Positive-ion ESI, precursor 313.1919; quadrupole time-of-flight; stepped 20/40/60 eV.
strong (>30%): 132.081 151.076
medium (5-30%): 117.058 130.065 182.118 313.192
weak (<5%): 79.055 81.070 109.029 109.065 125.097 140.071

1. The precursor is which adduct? [M+H]+
2. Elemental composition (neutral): C19H24N2O2
3. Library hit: N,2-dimethyl-5-(propan-2-yl)-N-(5,6,7,8-tetrahydroquinolin-8-yl)furan-3-carboxamide
4. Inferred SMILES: Cc1oc(C(C)C)cc1C(=O)N(C)C1CCCc2cccnc21
